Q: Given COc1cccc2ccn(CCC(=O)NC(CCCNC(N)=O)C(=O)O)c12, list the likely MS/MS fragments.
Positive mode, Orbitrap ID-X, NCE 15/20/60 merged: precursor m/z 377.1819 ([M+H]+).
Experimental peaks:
70.0649 / 152 = C4H8N+ | 113.0708 / 42 = C5H9N2O+ | 115.0866 / 30 = C5H11N2O+ | 117.0572 / 65 = C8H7N+ | 118.0649 / 34 = C8H8N+ | 130.0651 / 183 = C9H8N+ | 132.0807 / 461 = C9H10N+ | 148.0757 / 150 = C9H10NO+ | 159.0765 / 51 = C6H11N2O3+ | 160.0757 / 999 = C10H10NO+ | 201.1024 / 28 = C12H13N2O+ | 202.0864 / 121 = C12H12NO2+ | 316.1660 / 40 = C17H22N3O3+ | 360.1555 / 892 = C18H22N3O5+ | 377.1819 / 53 = C18H25N4O5+
